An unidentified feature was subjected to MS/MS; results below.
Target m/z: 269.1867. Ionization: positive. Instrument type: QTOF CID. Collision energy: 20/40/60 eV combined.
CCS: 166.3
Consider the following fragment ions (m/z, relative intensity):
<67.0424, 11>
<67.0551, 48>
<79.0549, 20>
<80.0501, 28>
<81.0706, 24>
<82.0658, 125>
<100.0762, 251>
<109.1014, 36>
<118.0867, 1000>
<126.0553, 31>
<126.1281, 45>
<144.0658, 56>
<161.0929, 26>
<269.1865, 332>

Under [M+H]+, neutral M equals 269.1867 - 1.0073 = 268.1794 Da.
Exam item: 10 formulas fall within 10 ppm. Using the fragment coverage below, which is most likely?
C11H25FN2O4 -1.5 ppm, 59%
C14H24N2O3 +2.7 ppm, 97%
C8H25N6O2P +6.6 ppm, 77%
C7H21FN8O2 +8.5 ppm, 74%
Since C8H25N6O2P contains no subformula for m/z 161.0929, and C14H24N2O3 yields C6H13N2O3+, the latter is preferred.
Assigned: C14H24N2O3; ppm error +2.7; rings + double bonds 4.
Sub-formulas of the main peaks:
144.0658 C6H10NO3+, loss of C8H15N
126.1281 C8H16N+, loss of C6H9NO3
118.0867 C5H12NO2+, loss of C9H13NO
109.1014 C8H13+, loss of C6H12N2O3
100.0762 C5H10NO+, loss of C9H15NO2
82.0658 C5H8N+, loss of C9H17NO3
67.0551 C5H7+, loss of C9H18N2O3
So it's OC1CC(CO)N(C(=O)NC(C2CCC2)C2CC2)C1, which fits C14H24N2O3.
